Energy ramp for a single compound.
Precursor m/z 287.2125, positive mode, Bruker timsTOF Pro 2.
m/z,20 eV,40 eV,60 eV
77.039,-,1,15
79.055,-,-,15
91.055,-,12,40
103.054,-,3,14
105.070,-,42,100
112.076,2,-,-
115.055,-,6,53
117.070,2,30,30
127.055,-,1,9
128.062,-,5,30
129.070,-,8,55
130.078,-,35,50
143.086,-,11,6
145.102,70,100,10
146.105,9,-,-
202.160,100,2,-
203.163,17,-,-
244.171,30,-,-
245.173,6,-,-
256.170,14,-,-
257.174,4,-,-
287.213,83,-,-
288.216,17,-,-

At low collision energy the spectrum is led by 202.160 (C14H20N+); at high energy, 105.070 (C8H9+) takes over.
adduct: [M+H]+
formula: C18H26N2O
smiles: CNCCC(=O)N(C1CC1)C1CC(c2ccccc2C)C1
